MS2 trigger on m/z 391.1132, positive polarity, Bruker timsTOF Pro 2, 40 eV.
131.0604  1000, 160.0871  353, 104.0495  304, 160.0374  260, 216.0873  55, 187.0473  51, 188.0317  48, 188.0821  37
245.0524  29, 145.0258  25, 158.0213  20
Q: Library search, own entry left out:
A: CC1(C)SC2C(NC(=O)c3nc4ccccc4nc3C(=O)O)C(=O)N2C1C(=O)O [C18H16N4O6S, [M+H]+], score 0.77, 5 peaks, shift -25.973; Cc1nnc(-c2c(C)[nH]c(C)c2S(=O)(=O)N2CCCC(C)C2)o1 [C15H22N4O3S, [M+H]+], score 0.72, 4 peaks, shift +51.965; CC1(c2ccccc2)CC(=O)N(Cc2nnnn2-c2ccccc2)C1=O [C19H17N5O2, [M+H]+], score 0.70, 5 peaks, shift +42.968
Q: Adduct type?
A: [M+H]+
Q: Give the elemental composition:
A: C17H13F3N6O2
Q: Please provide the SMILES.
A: O=C(Cn1nnc(-c2ccccc2)n1)NCC(=O)Nc1ccc(F)c(F)c1F
